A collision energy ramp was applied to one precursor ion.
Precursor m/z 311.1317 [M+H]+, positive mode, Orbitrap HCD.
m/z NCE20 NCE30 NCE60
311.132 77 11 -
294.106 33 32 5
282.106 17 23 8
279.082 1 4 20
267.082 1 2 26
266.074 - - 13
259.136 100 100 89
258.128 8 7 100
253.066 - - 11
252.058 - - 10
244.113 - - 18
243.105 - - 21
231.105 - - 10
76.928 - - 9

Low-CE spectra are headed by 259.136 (C19H17N+); high-CE spectra are headed by 258.128 (C19H16N+).
1. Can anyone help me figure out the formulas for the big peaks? 294.106 C19H17ClN+; 282.106 C18H17ClN+; 279.082 C18H14ClN+; 267.082 C17H14ClN+; 266.074 C17H13ClN+; 259.136 C19H17N+; 258.128 C19H16N+; 253.066 C16H12ClN+
2. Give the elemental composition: C19H19ClN2
3. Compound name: Desloratadine
4. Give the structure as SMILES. Clc1ccc2c(c1)CCc1cccnc1C2=C1CCNCC1
